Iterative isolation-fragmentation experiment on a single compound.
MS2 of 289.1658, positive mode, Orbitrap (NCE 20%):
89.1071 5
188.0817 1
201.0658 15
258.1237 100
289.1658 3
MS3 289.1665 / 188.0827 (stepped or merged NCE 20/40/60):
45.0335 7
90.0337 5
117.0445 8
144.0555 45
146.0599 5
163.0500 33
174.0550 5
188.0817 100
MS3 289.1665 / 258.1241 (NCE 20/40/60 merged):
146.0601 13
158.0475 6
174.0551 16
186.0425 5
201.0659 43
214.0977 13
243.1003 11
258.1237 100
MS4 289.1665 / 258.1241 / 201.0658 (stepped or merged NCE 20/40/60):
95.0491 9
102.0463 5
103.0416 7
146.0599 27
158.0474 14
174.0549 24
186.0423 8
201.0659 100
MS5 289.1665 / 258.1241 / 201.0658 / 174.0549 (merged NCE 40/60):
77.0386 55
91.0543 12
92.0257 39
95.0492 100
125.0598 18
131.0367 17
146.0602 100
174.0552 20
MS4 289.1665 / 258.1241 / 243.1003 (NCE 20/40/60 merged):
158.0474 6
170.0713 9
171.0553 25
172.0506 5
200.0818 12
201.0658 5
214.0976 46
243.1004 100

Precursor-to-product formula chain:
C15H21N4O2+, minus C5H11NO gives C10H10N3O+
C15H21N4O2+, minus CH5N gives C14H16N3O2+, minus C3H7N gives C11H9N2O2+, minus CHN gives C10H8NO2+
C15H21N4O2+, minus CH5N gives C14H16N3O2+, minus CH3 gives C13H13N3O2+
ADDUCT: [M+H]+
FORMULA: C15H20N4O2
SMILES: CNCCN(C)C(=O)c1cn[nH]c1-c1ccc(OC)cc1
